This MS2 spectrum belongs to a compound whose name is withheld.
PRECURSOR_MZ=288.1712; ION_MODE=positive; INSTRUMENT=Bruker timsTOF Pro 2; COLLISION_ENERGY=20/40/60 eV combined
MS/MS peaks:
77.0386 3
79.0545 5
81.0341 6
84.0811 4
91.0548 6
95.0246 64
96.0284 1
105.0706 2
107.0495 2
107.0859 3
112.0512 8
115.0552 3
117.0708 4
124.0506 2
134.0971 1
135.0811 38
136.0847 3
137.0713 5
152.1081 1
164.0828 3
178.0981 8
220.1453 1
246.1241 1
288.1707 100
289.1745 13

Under [M+H]+, neutral M equals 288.1712 - 1.0073 = 287.1639 Da.
Candidates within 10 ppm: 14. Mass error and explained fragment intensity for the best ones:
C9H21N9S -0.5 ppm, 88%
C16H21N3O2 +1.9 ppm, 90%
C9H18FN9O +7.3 ppm, 89%
C16H21N3O2 was retained as the molecular formula: +1.9 ppm, RDBE 8, best fragment agreement.
Candidate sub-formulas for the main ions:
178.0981 C9H12N3O+, loss of C7H10O
137.0713 C7H9N2O+, loss of C9H13NO
135.0811 C9H11O+, loss of C7H11N3O
95.0246 C4H3N2O+, loss of C12H19NO
91.0548 C7H7+, loss of C9H15N3O2
81.0341 C5H5O+, loss of C11H17N3O
79.0545 C6H7+, loss of C10H15N3O2
Putative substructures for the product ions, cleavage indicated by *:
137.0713 *C(=O)c1ccnn1CCC
135.0811 *CCCCC(*)c1ccco1
95.0246 *C(=O)c1ccnn1*
81.0341 *C(*)c1ccco1
Here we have 2-(furan-2-yl)-1-(1-propyl-1H-pyrazole-5-carbonyl)piperidine, C16H21N3O2, whose SMILES is CCCn1nccc1C(=O)N1CCCCC1c1ccco1.
